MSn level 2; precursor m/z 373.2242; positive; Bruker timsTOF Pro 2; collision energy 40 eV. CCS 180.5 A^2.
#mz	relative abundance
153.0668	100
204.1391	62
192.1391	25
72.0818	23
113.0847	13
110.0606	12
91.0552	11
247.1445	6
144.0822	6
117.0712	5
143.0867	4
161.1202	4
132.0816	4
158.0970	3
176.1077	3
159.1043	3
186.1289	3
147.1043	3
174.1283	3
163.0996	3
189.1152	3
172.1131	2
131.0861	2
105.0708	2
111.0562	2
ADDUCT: [M+H]+
CANDIDATE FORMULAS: C17H29FN4O4 (-1.0 ppm), C20H28N4O3 (+2.1 ppm), C14H30F2N4O5 (-4.0 ppm); 49 CHNOPSFCl formulas within 10 ppm
FORMULA: C20H28N4O3
FRAGMENTS: 204.1391 C13H18NO+, 192.1391 C12H18NO+, 153.0668 C7H9N2O2+, 110.0606 C6H8NO+, 72.0818 C4H10N+
SMILES: c1cccc(C2C(CNC(=O)NCc3c(C)noc3C)OCCN2CC)c1
NAME: rac-3-[(3,5-dimethyl-1,2-oxazol-4-yl)methyl]-1-{[(2R,3R)-4-ethyl-3-phenylmorpholin-2-yl]methyl}urea
